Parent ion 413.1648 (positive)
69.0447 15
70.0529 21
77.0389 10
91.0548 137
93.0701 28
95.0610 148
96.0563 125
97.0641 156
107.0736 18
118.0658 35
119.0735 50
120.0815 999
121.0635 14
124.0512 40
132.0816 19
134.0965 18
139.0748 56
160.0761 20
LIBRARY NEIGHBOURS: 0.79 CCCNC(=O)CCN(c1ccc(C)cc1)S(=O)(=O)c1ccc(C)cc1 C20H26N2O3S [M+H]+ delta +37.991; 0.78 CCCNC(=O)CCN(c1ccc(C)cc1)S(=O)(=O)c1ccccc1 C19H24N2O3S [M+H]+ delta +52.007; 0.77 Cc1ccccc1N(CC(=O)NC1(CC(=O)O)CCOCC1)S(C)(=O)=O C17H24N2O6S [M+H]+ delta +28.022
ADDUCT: [M+H]+
NEUTRAL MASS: 412.1569
FORMULA: C21H24N4O3S
FRAGMENTS: 124.0512 C5H6N3O+, 120.0815 C8H10N+, 119.0735 C8H9N+, 118.0658 C8H8N+, 96.0563 C4H6N3+, 91.0548 C7H7+
SMILES: Cc1ccc(N(CCC(=O)Nc2cnn(C)c2)S(=O)(=O)c2ccc(C)cc2)cc1
INSTRUMENT: Bruker timsTOF Pro 2
COLLISION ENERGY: 60 eV
CCS: 202.9
